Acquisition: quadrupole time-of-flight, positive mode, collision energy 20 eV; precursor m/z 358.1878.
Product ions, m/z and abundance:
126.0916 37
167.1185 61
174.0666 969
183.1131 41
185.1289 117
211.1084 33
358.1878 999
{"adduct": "[M+H]+", "candidate_formulas": "C18H23N5O3 (+1.2 ppm), C18H31NO2S2 (+2.5 ppm), C14H27F3N3O2P (+3.4 ppm), C13H29F2N5S2 (-7.6 ppm), C15H27N5O3S (-8.2 ppm); 45 CHNOPSFCl formulas within 10 ppm", "formula": "C18H23N5O3", "precursor_ion": "C18H24N5O3+", "rdbe": "10", "smiles": "CNC(=O)C12CCOCC1CN(C(=O)c1cnc3cc(C)nn3c1C)C2"}
